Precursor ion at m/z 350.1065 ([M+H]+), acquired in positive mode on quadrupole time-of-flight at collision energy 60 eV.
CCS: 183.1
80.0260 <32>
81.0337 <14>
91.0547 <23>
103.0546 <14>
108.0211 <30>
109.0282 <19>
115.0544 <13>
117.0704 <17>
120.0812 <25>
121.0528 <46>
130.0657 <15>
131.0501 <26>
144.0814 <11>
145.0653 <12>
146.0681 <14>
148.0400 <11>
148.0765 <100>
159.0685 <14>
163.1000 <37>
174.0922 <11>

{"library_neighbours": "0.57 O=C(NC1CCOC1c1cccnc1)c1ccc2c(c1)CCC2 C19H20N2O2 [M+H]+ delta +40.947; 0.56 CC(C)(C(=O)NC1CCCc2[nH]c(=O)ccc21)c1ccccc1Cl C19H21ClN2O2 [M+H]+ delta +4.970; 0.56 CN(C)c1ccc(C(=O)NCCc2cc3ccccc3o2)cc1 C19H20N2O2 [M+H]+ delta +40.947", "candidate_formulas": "C17H19NO5S (+2.4 ppm), C13H18F2N3O4P (-3.1 ppm), C21H11N5O (+8.2 ppm); 86 CHNOPSFCl formulas within 10 ppm", "formula": "C17H19NO5S", "fragments": "163.1000 C10H13NO+; 148.0765 C9H10NO+; 121.0528 C7H7NO+", "rdbe": "9", "groups": "amide; sulfone; benzene ring; furan", "smiles": "CC1(C)Cc2cccc(NC(=O)c3ccc(CS(C)(=O)=O)o3)c2O1"}
